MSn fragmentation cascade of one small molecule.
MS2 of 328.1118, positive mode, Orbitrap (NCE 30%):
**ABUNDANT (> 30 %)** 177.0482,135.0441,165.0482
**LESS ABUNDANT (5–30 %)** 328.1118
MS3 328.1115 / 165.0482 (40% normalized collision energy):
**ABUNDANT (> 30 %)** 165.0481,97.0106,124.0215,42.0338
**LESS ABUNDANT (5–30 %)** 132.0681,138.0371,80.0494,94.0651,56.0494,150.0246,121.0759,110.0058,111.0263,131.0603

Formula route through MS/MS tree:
C17H18N3O2S+, minus C9H9NO2 gives C8H9N2S+
1. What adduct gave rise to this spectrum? [M+H]+
2. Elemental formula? C17H17N3O2S
3. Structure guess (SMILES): COc1ccccc1C(=O)NCc1cc(-c2cccs2)nn1C
